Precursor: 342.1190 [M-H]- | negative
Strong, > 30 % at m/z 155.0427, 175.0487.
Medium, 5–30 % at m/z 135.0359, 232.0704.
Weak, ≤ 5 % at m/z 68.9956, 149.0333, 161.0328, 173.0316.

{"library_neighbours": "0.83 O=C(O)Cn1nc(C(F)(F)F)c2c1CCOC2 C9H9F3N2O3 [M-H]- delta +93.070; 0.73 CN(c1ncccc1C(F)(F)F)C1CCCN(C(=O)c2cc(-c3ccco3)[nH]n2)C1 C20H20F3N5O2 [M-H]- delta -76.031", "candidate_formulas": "C15H21NO8 (-1.3 ppm), C14H16F3N5O2 (+1.9 ppm), C10H18N9O3P (-2.2 ppm), C14H22ClN5OS (+8.5 ppm); 61 CHNOPSFCl formulas within 10 ppm", "formula": "C14H16F3N5O2", "rdbe": "8", "smiles": "CN(Cc1c[nH]cn1)C(=O)Cn1nc(C(F)(F)F)c2c1CCOC2", "instrument": "Bruker timsTOF Pro 2", "collision_energy": "40 eV", "ccs": "174.2"}
